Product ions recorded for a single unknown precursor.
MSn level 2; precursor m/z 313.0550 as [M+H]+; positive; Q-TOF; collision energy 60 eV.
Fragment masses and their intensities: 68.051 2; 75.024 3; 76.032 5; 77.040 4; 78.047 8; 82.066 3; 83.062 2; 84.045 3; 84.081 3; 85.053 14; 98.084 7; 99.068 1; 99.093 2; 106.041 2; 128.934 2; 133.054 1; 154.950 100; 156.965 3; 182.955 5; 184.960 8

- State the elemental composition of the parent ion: C13H18BrN2O2+
- Can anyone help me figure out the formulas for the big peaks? 184.960 C7H6BrO+, 154.950 C6H4Br+, 98.084 C5H10N2+, 85.053 C4H7NO+, 84.045 C4H6NO+, 78.047 C6H6+, 77.040 C6H5+, 76.032 C6H4+
- Any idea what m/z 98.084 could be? C5H10N2+
- Mass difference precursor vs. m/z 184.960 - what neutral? C6H12N2O
- Is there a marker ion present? 77.040 = phenyl
- What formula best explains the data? C13H17BrN2O2
- Double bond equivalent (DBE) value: 6
- What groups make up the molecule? amide; secondary amine; benzene ring; piperazine; aryl bromide
- Which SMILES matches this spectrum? CC1CN(C(=O)COc2cccc(Br)c2)CCN1
- Library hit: 2-(3-bromophenoxy)-1-(3-methylpiperazin-1-yl)ethan-1-one
